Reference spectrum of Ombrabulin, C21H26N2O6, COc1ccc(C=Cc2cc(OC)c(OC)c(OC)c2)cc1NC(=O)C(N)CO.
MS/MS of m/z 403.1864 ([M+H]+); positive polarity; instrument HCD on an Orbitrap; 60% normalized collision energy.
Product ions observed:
60.0440	100	C2H6NO+
130.0647	10	C9H8N+
131.0724	5	C9H9N+
133.0518	15	C8H7NO+
136.0753	12
148.0753	74	C9H10NO+
150.0909	8	C9H12NO+
162.0908	9
225.0908	6
226.0864	7
253.0851	7	C16H13O3+
254.0811	9
270.1124	30	C16H16NO3+
285.1360	21	C17H19NO3+
286.1077	32
301.1315	7
